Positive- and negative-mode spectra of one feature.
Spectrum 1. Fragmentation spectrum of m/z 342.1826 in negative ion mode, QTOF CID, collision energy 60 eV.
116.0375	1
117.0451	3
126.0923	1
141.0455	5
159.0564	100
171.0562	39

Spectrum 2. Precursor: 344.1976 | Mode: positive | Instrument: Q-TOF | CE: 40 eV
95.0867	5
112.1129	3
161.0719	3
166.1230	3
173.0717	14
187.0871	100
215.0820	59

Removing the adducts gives 343.1899 from 342.1826 as [M-H]-; 343.1903 from 344.1976 as [M+H]+.
formula: C19H25N3O3
fragments: from the [M-H]- precursor, 171.0562 C10H7N2O-, 159.0564 C9H7N2O-, 141.0455 C9H5N2-
smiles: O=C(CCCc1nc2ccccc2c(=O)[nH]1)NCC(O)C1CCCC1
